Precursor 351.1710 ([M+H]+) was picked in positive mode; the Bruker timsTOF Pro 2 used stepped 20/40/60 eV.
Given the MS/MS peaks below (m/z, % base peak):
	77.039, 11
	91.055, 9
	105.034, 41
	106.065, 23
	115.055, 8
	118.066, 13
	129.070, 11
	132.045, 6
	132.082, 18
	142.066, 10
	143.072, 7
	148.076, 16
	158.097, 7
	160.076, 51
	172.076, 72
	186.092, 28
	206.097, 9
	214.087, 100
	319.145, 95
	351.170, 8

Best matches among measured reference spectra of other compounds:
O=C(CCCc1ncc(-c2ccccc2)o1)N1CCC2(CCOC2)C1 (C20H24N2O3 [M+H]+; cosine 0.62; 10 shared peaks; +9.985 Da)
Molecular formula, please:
C21H22N2O3
Which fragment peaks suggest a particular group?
77.039 = phenyl
Structure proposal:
c1ccccc1-c1cnc(CCCC(=O)Nc2ccccc2COC)o1
